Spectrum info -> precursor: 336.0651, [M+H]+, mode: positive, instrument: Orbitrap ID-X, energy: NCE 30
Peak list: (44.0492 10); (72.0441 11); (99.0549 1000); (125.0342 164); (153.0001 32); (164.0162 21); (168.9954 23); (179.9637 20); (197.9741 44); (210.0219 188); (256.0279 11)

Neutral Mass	335.0576
Precursor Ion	C14H14N3O5S+
Formula	C14H13N3O5S
Rdbe	10
Class	Organoheterocyclic compounds / Benzothiazines
Smiles	n1oc(C)cc1NC(=O)C1=C(O)c2ccccc2S(=O)(=O)N1C
Name	isoxicam
